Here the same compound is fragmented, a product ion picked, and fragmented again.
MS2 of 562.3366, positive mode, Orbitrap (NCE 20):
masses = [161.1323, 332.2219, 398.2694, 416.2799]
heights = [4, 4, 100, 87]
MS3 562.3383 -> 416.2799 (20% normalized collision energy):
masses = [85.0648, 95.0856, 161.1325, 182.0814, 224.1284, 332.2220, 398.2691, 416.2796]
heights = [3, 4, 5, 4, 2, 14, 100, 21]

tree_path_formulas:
C31H48NO8+ -(C6H10O4)-> C25H38NO4+
Ion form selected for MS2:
[M+H]+
Which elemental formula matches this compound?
C31H47NO8
Connectivity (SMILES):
CC=C(C)C(O)C(C)C=C(C)C=CCC(C)=CCc1nc(OC)c(OC)c(OC2OC(C)C(O)C(O)C2O)c1C
Putative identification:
3'-Deoxytalopiericidin A1
